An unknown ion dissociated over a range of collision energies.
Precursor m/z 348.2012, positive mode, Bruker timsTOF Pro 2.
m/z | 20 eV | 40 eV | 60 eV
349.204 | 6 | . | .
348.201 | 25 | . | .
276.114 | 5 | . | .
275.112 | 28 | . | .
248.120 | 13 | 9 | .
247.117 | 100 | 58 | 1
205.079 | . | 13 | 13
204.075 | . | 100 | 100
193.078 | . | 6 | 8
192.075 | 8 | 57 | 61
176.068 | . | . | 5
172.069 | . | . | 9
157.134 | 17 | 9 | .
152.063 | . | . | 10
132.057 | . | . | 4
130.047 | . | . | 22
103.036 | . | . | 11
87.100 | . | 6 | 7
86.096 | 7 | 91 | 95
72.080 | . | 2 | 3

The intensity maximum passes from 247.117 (C10H14F3N4+) at low energy to 204.075 (C8H9F3N3+) at high energy.
1. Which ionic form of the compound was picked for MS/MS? [M+H]+
2. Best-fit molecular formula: C15H24F3N5O
3. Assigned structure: CCN(CC)C(=O)C(C)NCc1nnc2n1CC(C(F)(F)F)CC2
4. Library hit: N,N-diethyl-2-({[6-(trifluoromethyl)-5H,6H,7H,8H-[1,2,4]triazolo[4,3-a]pyridin-3-yl]methyl}amino)propanamide
